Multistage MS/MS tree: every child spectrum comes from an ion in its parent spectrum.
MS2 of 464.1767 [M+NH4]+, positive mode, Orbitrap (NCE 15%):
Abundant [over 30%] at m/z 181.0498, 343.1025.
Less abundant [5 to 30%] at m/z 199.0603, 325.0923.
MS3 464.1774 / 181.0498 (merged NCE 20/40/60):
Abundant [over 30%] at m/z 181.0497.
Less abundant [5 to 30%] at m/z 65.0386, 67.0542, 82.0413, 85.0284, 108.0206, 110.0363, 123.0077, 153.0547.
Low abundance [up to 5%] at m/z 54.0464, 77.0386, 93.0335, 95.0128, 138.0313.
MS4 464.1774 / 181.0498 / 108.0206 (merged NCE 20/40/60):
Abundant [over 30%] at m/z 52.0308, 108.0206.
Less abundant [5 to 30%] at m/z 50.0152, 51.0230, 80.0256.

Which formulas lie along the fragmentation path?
C19H30NO12+, minus C10H21NO8 gives C9H9O4+, minus C3H5O2 gives C6H4O2+
Chemical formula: C19H26O12. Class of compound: Hydrolyzable tannins. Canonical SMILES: COc1cc(C(=O)OCC2OC(OC(C)(C)C(=O)O)C(O)C(O)C2O)cc(OC)c1O.
